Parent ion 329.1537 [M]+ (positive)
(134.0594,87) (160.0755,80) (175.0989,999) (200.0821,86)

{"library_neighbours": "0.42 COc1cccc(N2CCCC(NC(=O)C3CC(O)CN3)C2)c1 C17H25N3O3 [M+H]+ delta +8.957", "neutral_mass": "329.1540", "formula": "C18H20FN3O2", "rdbe": "10", "smiles": "N(C(=O)Nc1cccc(F)c1)C1CCN(c2ccccc2OC)C1", "instrument": "Orbitrap ID-X", "collision_energy": "NCE 30%"}
